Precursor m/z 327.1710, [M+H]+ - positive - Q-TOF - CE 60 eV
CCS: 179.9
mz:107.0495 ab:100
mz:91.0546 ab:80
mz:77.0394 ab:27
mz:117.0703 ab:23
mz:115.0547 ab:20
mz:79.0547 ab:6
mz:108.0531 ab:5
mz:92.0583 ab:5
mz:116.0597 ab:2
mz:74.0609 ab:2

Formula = C19H22N2O3
Precursor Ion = C19H23N2O3+
Fragments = 117.0703 C9H9+; 115.0547 C9H7+; 107.0495 C7H7O+; 91.0546 C7H7+; 79.0547 C6H7+; 77.0394 C6H5+
Smiles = c1(CC2CN(C(=O)NCc3ccc(O)cc3)CCO2)ccccc1
